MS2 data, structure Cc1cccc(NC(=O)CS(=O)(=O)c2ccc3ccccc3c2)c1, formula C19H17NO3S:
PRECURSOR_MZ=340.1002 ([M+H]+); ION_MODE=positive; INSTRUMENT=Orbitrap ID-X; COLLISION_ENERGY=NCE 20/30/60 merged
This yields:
data <- data.frame(moz = c(108.081, 155.060, 145.065, 191.016, 93.057, 340.099, 322.089, 131.073, 91.054, 175.021, 258.128, 109.064),
  intensity = c(100, 34, 27, 22, 8, 8, 7, 6, 4, 3, 3, 2))
